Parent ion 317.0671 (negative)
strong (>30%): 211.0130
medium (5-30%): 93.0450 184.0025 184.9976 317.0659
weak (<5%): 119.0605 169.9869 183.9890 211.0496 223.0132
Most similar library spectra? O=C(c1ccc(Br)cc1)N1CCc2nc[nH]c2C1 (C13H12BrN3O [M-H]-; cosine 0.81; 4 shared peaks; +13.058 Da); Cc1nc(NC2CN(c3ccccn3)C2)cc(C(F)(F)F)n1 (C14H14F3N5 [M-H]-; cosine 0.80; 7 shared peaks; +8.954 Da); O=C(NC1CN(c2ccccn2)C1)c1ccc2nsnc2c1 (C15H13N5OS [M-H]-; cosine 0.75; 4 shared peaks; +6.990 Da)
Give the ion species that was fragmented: [M-H]-
Neutral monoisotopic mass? 318.0751
Formula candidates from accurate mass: C12H11ClN8O (-0.2 ppm), C9H20ClN2O6P (-1.2 ppm), C15H12F2N4S (-2.2 ppm), C10H15F4N2O3P (-4.0 ppm), C11H15ClN4O5 (+4.0 ppm); 38 CHNOPSFCl formulas within 5 ppm
Proposed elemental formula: C15H12F2N4S
Assign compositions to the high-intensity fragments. 211.0130 C9H5F2N2S-; 184.9976 C7H3F2N2S-; 93.0450 C5H5N2-
Calculate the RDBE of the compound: 11
SMILES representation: Fc1cc(F)c2nc(NC3CN(c4ccccn4)C3)sc2c1
MS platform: Orbitrap ID-X
CE: NCE 30%
